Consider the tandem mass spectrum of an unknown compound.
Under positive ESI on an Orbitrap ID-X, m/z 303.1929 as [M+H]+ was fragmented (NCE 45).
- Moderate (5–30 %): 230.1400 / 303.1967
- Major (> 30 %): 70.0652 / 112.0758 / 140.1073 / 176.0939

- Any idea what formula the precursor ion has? C15H23N6O+
- Interpreted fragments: 176.0939 C8H10N5+, 140.1073 C8H14NO+, 70.0652 C4H8N+
- Any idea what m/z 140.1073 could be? C8H14NO+
- For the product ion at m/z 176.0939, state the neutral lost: C7H13NO
- Molecular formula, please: C15H22N6O
- Resolved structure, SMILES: CC(=O)N(C)C1CCN(c2c(C)c(C)nc3ncnn23)CC1
